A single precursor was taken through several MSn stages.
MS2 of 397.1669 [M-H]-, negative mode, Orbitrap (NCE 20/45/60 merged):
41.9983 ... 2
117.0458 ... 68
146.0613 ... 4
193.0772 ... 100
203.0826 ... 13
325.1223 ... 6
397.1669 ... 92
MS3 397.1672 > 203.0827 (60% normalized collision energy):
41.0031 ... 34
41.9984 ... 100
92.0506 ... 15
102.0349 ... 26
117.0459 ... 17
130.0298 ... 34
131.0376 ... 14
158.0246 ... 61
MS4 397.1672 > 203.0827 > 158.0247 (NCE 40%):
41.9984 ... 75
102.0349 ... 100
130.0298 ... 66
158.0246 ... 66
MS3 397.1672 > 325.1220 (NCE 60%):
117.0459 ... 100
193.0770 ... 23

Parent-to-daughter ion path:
C24H21N4O2- -(C13H10N2)-> C11H11N2O2- -(C2H7N)-> C9H4NO2-
Formula: C24H22N4O2. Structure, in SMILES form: c12ccccc1ncn2-c1ccc(C(=O)Nc2ccc(CC(=O)N(C)C)cc2)cc1.
